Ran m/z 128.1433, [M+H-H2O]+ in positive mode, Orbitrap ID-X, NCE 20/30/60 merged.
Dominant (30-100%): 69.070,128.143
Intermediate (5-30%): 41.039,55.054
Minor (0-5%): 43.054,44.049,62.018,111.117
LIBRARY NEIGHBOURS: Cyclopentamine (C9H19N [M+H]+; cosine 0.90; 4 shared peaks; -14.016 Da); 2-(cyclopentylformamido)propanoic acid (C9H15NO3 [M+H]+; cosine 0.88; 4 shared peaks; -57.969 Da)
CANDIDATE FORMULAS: C8H19NO (-0.5 ppm)
FORMULA: C8H19NO
FRAGMENTS: 111.117 C8H15+; 69.070 C5H9+; 55.054 C4H7+; 44.049 C2H6N+; 41.039 C3H5+
CLASS: Organooxygen compounds / Alcohols and polyols
SMILES: CC(N)CCCC(C)(C)O
